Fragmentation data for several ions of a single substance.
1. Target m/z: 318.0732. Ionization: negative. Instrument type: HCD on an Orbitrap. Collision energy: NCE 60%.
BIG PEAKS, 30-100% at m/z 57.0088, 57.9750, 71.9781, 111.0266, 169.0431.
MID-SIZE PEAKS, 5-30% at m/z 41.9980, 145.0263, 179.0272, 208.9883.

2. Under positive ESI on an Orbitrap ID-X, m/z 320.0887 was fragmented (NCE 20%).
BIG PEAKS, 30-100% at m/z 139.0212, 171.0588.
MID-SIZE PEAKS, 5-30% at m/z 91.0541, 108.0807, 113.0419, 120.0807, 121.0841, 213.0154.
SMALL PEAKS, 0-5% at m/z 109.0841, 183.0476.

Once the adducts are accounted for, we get 319.0805 from 318.0732 as [M-H]-; 319.0814 from 320.0887 as [M+H]+.
Q: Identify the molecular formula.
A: C15H17N3OS2
Q: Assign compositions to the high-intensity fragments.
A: from the [M-H]- precursor, 169.0431 C7H9N2OS-; 111.0266 C6H7S-; 71.9781 CN2S-; 57.9750 CNS-; 57.0088 CHN2O-
Q: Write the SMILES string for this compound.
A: CCc1cc(C(=O)NNC(=S)NCc2ccccc2)cs1
